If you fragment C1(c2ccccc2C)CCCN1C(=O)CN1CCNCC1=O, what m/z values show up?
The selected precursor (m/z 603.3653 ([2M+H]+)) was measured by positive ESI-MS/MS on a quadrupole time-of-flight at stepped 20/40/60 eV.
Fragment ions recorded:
  85.0773 <12> = C4H9N2+
  113.0716 <13> = C5H9N2O+
  141.0665 <61> = C6H9N2O2+
  162.1285 <21> = C11H16N+
  302.1867 <100> = C17H24N3O2+
CCS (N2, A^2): 236.8
